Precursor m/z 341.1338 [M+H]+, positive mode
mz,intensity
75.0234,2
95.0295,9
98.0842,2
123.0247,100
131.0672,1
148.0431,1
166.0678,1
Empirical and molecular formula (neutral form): C16H21FN2O3S
Peak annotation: 123.0247 C7H4FO+; 95.0295 C6H4F+
Contained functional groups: amide, sulfonamide, benzene ring, aryl fluoride
SMILES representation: C1CC1(C)S(=O)(=O)N1CCCN(C(=O)c2ccccc2F)CC1
MS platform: Bruker timsTOF Pro 2
Collision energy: 40 eV
CCS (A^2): 169.5
